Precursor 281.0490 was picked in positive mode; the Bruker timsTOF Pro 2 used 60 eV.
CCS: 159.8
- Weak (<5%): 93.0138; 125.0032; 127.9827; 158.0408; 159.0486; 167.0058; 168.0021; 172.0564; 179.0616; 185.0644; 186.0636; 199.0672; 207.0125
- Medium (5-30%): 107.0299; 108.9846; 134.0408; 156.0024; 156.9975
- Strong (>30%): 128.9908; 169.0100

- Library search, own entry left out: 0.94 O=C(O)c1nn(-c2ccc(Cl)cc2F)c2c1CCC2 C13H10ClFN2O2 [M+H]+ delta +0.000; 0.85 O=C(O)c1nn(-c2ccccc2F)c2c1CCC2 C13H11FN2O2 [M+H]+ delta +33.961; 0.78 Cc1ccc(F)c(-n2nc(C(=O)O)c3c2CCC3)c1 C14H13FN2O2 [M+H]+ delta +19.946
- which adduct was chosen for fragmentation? [M+H]+
- Molecular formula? C13H10ClFN2O2
- Formula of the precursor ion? C13H11ClFN2O2+
- Contained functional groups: carboxylic acid, benzene ring, pyrazole, aryl fluoride, aryl chloride
- Molecular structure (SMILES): O=C(O)c1nn(-c2cc(Cl)ccc2F)c2c1CCC2
